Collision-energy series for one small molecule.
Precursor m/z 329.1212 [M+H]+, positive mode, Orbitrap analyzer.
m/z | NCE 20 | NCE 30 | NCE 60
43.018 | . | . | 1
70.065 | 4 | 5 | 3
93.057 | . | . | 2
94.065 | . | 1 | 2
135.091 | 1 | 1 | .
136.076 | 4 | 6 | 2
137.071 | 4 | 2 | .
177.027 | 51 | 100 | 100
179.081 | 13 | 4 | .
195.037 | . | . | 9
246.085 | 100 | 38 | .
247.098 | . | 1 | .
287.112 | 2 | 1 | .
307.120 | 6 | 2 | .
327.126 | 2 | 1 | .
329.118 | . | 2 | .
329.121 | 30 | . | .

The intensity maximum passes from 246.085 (C10H11F3N3O+) at low energy to 177.027 (C6H4F3N2O+) at high energy.
Q: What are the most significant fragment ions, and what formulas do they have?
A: 246.085 C10H11F3N3O+, 179.081 C9H11N2O2+, 177.027 C6H4F3N2O+
Q: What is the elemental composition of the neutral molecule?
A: C14H15F3N4O2
Q: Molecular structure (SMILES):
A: Cc1cc(C2CCCN2C(=O)c2cc(C(F)(F)F)nn2C)no1
Q: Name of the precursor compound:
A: 5-METHYL-3-{1-[1-METHYL-3-(TRIFLUOROMETHYL)-1H-PYRAZOLE-5-CARBONYL]PYRROLIDIN-2-YL}-1,2-OXAZOLE
